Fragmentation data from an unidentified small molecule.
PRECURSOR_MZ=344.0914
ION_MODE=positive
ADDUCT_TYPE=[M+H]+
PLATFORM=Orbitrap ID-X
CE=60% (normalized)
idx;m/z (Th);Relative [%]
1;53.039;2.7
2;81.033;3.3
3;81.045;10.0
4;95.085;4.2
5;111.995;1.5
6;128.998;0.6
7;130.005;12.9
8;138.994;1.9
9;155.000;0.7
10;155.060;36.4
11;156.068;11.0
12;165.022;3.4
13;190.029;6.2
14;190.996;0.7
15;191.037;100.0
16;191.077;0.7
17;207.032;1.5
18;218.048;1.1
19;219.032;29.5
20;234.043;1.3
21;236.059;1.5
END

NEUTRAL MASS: 343.0836
PRECURSOR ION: C16H15ClN5O2+
FORMULA: C16H14ClN5O2
RDBE: 12
GROUPS: amide; pyridine; pyrazole; pyrimidine; aryl chloride
SMILES: O=C(Cn1cccn1)N1CCc2nc3ccc(Cl)cn3c(=O)c2C1
